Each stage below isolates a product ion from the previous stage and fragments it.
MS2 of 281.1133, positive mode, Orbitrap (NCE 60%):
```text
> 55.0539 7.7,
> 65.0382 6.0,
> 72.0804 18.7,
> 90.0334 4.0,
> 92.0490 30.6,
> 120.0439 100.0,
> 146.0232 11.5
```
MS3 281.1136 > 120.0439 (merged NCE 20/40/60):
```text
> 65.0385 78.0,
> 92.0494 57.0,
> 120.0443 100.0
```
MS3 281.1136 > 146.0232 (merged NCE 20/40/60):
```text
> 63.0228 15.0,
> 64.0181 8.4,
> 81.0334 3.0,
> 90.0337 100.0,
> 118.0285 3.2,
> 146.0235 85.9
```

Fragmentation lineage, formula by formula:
C13H17N2O5+ -(C6H11NO4)-> C7H6NO+
C13H17N2O5+ -(C5H13NO3)-> C8H4NO2+
Which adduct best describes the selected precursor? [M+H]+
Which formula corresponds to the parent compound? C13H16N2O5
Please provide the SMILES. CC(C)C(NC(=O)Nc1ccccc1C(=O)O)C(=O)O
